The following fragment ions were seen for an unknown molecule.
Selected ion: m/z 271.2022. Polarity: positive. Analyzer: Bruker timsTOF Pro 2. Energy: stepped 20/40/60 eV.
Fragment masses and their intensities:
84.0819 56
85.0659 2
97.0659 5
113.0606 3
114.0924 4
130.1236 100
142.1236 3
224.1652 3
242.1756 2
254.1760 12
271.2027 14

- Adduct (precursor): [M+H]+
- Parent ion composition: C14H27N2O3+
- Fragment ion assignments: 254.1760 C14H24NO3+, 130.1236 C7H16NO+, 114.0924 C6H12NO+, 97.0659 C6H9O+, 84.0819 C5H10N+
- Formula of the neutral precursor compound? C14H26N2O3
- Hydrogen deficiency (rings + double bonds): 3
- Structural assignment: CCOC1CCCN(C(=O)C2(CN)CCOCC2)C1
